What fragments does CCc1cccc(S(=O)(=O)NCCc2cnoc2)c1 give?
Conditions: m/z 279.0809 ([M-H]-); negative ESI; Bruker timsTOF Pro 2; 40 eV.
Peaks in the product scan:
78.973	39	HNO2S-
79.981	76	H2NO2S-
105.058	36
120.082	595
121.066	23
169.023	23
184.044	999	C8H10NO2S-
